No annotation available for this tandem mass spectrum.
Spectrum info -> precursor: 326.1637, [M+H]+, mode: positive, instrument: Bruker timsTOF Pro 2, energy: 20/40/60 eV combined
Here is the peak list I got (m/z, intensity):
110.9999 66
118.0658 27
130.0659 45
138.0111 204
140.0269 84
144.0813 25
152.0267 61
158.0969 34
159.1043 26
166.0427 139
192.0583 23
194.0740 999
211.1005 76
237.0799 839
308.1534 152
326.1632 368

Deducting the [M+H]+ adduct from the precursor gives 326.1637 - 1.0073 = 325.1564 Da.
31 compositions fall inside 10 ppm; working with C16H24ClN3O2 (+2.2 ppm; RDBE 6).
What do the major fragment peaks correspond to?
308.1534 C16H23ClN3O+, loss of water (H2O)
237.0799 C12H14ClN2O+, loss of C4H11NO
211.1005 C11H16ClN2+, loss of C5H9NO2
194.0740 C11H13ClN+, loss of C5H12N2O2
166.0427 C9H9ClN+, loss of C7H16N2O2
140.0269 C7H7ClN+, loss of C9H18N2O2
138.0111 C7H5ClN+, loss of C9H20N2O2
Assign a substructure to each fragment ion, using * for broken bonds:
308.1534 *C(C)(C)CNC(=O)NC1CCCN(c2ccccc2Cl)C1
237.0799 *C(=O)NC1CCCN(c2ccccc2Cl)C1
211.1005 *NC1CCCN(c2ccccc2Cl)C1
194.0740 *C1CCCN(c2ccccc2Cl)C1
Our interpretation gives 1-[1-(2-chlorophenyl)piperidin-3-yl]-3-(2-hydroxy-2-methylpropyl)urea (C16H24ClN3O2): CC(C)(O)CNC(=O)NC1CCCN(c2ccccc2Cl)C1
